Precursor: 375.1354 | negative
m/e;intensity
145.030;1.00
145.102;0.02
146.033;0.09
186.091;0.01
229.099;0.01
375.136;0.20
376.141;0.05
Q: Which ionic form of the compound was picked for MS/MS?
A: [M-H]-
Q: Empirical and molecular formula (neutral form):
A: C22H20N2O4
Q: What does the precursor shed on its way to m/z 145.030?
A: C13H14N2O2
Q: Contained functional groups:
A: amide, lactam, benzene ring
Q: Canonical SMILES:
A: c1ccc2c(=O)cc(C(=O)NC(C)c3ccc(N4CCCC4=O)cc3)oc2c1
Q: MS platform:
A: Bruker timsTOF Pro 2
Q: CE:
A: 20 eV
Q: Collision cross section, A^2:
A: 204.8
